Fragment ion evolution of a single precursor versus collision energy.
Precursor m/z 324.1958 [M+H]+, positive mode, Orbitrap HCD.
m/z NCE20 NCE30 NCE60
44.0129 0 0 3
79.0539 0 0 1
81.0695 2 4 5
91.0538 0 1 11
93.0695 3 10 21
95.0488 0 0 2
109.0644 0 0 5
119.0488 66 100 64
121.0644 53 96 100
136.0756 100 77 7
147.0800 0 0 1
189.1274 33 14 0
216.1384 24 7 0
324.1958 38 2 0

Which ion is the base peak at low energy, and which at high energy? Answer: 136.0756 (C8H10NO+) and 121.0644 (C8H9O+), respectively.
Molecular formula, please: C21H25NO2. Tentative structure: COc1ccc(C2(CNC(=O)c3ccc(C)cc3)CCCC2)cc1.
